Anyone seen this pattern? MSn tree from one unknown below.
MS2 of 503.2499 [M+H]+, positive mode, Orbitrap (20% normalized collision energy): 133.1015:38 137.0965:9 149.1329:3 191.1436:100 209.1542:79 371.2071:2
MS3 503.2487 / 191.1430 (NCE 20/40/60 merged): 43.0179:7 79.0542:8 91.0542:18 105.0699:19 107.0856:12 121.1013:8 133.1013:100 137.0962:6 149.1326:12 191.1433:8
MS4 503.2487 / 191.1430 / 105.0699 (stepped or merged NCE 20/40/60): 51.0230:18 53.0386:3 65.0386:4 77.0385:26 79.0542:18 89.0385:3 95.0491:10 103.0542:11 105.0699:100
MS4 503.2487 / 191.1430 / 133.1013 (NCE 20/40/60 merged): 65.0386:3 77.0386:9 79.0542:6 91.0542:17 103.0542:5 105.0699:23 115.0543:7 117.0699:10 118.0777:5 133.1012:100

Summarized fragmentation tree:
C24H39O11+, minus C11H20O10 gives C13H19O+, minus C5H10O gives C8H9+
C24H39O11+, minus C11H20O10 gives C13H19O+, minus C3H6O gives C10H13+
formula	C24H38O11
smiles	CC1=CC(=O)CC(C)(C)C1C=CC(C)OC1OC(COC2OCC(O)C(O)C2O)C(O)C(O)C1O
name	Eriojaposide A
